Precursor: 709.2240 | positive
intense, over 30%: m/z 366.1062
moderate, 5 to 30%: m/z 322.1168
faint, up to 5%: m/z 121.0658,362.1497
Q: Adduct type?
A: [2M+Na]+
Q: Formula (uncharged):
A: C17H17N3O5
Q: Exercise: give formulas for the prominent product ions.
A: 366.1062 C17H17N3NaO5+; 322.1168 C16H17N3NaO3+
Q: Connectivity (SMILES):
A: COc1ccc(OC)c(-c2cc(C(=O)OCc3cnn(C)c3)no2)c1
Q: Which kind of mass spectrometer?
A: Bruker timsTOF Pro 2
Q: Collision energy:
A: 20 eV
Q: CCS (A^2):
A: 273.1
